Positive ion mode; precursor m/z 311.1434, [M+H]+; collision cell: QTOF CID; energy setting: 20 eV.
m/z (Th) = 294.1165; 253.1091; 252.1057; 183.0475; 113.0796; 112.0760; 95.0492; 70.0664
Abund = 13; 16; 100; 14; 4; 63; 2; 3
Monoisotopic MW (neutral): 310.1351
Identify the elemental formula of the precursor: C15H23N2O3S+
Q: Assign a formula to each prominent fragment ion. 252.1057 C13H18NO2S+, 183.0475 C9H11O2S+, 112.0760 C6H10NO+
Q: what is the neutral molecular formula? C15H22N2O3S
Functional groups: amide; sulfonamide; benzene ring
What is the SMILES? CC(C)c1ccc(S(=O)(=O)NC2(CC(N)=O)CCC2)cc1
Proper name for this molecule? 2-{1-[4-(propan-2-yl)benzenesulfonamido]cyclobutyl}acetamide
